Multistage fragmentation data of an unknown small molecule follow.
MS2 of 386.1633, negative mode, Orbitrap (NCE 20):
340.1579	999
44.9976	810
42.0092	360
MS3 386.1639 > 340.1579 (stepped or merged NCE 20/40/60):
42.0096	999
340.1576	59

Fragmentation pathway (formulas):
C19H21FN5O3- -(CH2O2)-> C18H19FN5O-
Question: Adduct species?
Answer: [M+HCOO]-
Question: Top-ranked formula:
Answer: C18H20FN5O
Question: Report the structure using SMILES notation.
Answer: CCCn1nnnc1NCc1ccccc1OCc1ccc(F)cc1
